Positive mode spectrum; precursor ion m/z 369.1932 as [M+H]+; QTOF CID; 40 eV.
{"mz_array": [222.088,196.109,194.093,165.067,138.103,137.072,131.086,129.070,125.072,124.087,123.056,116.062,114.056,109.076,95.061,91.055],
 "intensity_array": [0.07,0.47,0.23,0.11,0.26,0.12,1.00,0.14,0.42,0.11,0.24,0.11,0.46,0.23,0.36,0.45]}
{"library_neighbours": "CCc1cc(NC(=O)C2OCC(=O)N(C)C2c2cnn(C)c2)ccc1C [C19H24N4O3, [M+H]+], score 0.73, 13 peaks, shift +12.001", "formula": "C20H24N4O3", "fragments": "196.109 C9H14N3O2+; 138.103 C7H12N3+; 131.086 C10H11+; 125.072 C6H9N2O+; 123.056 C6H7N2O+; 114.056 C5H8NO2+; 95.061 C5H7N2+; 91.055 C7H7+", "groups": "amide, lactam, benzene ring, morpholine, pyrazole", "smiles": "CN1C(=O)COC(C(=O)NCC2CC2c2ccccc2)C1c1cnn(C)c1"}
